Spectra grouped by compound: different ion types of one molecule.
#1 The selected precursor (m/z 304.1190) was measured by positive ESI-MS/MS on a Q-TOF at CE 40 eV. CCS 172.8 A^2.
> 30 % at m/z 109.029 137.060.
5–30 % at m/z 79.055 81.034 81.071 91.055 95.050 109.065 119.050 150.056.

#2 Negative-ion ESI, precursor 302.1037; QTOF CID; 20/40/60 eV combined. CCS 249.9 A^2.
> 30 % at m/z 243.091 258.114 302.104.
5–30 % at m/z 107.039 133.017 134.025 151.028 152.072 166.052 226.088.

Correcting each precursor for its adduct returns 303.1117 from 304.1190 as [M+H]+; 303.1110 from 302.1037 as [M-H]-.
{"formula": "C16H17NO5", "fragments": "from the [M+H]+ precursor, 137.060 C8H9O2+, 109.029 C6H5O2+, 91.055 C7H7+, 81.071 C6H9+, 79.055 C6H7+", "smiles": "CCCc1occc1C(=O)Nc1ccc(C(=O)O)cc1OC"}
